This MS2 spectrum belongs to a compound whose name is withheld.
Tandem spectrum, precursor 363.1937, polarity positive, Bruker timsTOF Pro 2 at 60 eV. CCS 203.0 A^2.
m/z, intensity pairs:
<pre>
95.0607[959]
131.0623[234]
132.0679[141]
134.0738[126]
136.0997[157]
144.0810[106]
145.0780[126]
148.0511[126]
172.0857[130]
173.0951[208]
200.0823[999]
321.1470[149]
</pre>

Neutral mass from [M+H]+: 363.1937 - 1.0073 = 362.1864 Da.
The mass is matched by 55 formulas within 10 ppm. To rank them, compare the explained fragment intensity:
C18H27N4O2P -2.0 ppm, 100%
C20H22N6O +2.5 ppm, 100%
C19H26N2O5 +6.2 ppm, 100%
In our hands C20H22N6O and C19H26N2O5 covered the product ions equally; we went with C20H22N6O (+2.5 ppm, RDBE 13).
Given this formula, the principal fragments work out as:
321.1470 C17H17N6O+, loss of C3H6
200.0823 C11H10N3O+, loss of C9H13N3
172.0857 C10H10N3+, loss of C10H13N3O
148.0511 C7H6N3O+, loss of C13H17N3
145.0780 C9H9N2+, loss of C11H14N4O
136.0997 C8H12N2+, loss of C12H11N4O
132.0679 C8H8N2+, loss of C12H15N4O
131.0623 C8H7N2+, loss of C12H16N4O
95.0607 C5H7N2+, loss of C15H16N4O
Structure: Cc1cc(C)n(-c2ccc(C(=O)Nc3ccc(N4CCCC4)nc3)cn2)n1 (C20H22N6O).
